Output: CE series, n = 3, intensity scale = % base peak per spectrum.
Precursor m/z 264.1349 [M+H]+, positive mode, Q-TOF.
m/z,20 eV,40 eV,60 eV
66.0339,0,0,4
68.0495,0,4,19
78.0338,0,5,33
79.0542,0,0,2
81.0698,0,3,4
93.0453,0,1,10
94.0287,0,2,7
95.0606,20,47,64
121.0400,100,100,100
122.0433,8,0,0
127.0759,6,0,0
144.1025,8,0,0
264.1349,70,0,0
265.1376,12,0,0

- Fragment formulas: 121.0400 C6H5N2O+, 95.0606 C5H7N2+, 78.0338 C5H4N+, 68.0495 C4H6N+
- Predicted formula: C13H17N3O3
- Structure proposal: O=C(Nc1cccnc1)NC1CCC(C(=O)O)CC1
